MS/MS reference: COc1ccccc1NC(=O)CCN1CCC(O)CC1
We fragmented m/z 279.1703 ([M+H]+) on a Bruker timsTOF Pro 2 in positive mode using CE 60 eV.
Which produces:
70.0650 (12), 71.0490 (17), 84.0807 (4), 96.0806 (16), 114.0916 (100)
Ion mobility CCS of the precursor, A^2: 171.7
